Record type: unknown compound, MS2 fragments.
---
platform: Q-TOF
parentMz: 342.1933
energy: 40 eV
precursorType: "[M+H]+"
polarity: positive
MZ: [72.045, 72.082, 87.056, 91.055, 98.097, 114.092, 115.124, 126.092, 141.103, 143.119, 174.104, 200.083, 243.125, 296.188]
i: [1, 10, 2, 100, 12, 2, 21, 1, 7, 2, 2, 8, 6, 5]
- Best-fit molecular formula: C18H23N5O2
- SMILES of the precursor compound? CC(C)C1C(=O)NCCN1C(=O)Nc1ccn(Cc2ccccc2)n1
